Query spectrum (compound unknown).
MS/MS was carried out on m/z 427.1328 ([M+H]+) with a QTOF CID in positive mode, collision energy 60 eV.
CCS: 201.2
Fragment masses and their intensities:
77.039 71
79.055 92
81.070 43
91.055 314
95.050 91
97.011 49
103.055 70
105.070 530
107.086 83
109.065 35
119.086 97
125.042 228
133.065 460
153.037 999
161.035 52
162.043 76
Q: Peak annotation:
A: 162.043 C8H6N2O2+; 153.037 C8H9OS+; 125.042 C7H9S+; 107.086 C8H11+; 105.070 C8H9+; 95.050 C6H7O+; 91.055 C7H7+; 79.055 C6H7+
Q: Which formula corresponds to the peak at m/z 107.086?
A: C8H11+
Q: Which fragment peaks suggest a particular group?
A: 77.039 = phenyl
Q: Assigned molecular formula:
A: C22H22N2O5S
Q: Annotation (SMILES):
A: Cc1ccc(S(=O)(=O)C2(c3nc(-c4ccc5c(c4)OCO5)no3)CCCC2)cc1C
